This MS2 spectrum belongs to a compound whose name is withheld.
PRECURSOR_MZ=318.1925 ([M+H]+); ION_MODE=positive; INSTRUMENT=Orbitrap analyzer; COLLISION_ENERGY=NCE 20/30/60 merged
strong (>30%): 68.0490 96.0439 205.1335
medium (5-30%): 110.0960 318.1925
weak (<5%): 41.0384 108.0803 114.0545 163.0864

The [M+H]+ assignment implies a neutral mass of 318.1925 - 1.0073 = 317.1852 Da.
5 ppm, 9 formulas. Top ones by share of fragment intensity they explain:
C16H23N5O2 +0.2 ppm, 100%
C13H27ClF3N3 +2.1 ppm, 50%
C11H24ClN9 +2.9 ppm, 83%
C15H27NO6 +4.4 ppm, 50%
Fragment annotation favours C16H23N5O2, with a +0.2 ppm error and RDBE of 8.
With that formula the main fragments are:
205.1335 C12H17N2O+, loss of C4H7N3O
110.0960 C7H12N+, loss of C9H12N4O2
96.0439 C5H6NO+, loss of C11H18N4O
68.0490 C4H6N+, loss of C12H18N4O2
These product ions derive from c1(COC)cn(C2CC3CCC(C2)N3Cc2coc(C)n2)nn1, molecular formula C16H23N5O2.
